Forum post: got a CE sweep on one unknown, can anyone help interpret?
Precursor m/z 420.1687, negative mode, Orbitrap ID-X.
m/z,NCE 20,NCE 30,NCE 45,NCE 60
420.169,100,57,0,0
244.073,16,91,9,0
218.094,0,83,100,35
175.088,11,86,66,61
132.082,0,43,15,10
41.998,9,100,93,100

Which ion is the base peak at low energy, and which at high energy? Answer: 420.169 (C22H22N5O4-) and 41.998 (CNO-), respectively.
adduct: [M-H]-
formula: C22H23N5O4
smiles: CC1(c2ccc(CNC(=O)Nc3ccc(N4CCCC4=O)cc3)cc2)NC(=O)NC1=O
